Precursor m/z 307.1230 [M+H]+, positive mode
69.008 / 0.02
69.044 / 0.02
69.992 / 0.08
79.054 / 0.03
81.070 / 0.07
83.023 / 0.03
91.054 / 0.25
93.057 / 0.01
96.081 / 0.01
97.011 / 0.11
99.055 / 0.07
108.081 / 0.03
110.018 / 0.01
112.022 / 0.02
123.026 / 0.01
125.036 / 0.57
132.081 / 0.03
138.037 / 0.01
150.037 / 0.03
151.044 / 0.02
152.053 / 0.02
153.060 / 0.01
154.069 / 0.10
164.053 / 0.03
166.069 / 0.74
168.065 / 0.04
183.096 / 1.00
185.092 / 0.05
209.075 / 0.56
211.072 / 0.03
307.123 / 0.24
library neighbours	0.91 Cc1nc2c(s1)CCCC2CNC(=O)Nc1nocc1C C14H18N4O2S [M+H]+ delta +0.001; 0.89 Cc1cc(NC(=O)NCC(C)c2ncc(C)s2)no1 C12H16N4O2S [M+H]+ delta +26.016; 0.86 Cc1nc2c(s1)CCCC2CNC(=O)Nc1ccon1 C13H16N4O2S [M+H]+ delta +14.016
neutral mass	306.1150
candidate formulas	C14H24ClO3P (+1.8 ppm), C14H18N4O2S (+2.2 ppm), C9H18F4N4OS (+6.5 ppm); 41 CHNOPSFCl formulas within 10 ppm
formula	C14H18N4O2S
fragments	209.075 C10H13N2OS+, 183.096 C9H15N2S+, 166.069 C9H12NS+, 164.053 C9H10NS+, 154.069 C8H12NS+, 99.055 C4H7N2O+, 97.011 C5H5S+, 83.023 C3H3N2O+
smiles	Cc1cc(NC(=O)NCC2CCCc3sc(C)nc32)no1
name	3-(5-methyl-1,2-oxazol-3-yl)-1-[(2-methyl-4,5,6,7-tetrahydro-1,3-benzothiazol-4-yl)methyl]urea
instrument	Bruker timsTOF Pro 2
collision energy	20/40/60 eV combined
ccs	170.9
